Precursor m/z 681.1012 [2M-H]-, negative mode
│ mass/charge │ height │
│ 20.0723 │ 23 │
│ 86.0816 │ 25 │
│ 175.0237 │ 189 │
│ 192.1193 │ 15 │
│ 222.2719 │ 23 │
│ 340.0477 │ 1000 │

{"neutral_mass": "341.0545", "formula": "C12H14F3NO5S", "smiles": "c1c(C(=O)O)cc(NS(=O)(=O)CC(C)OC)cc1C(F)(F)F", "instrument": "Bruker timsTOF Pro 2", "collision_energy": "40 eV", "ccs": "251.4"}
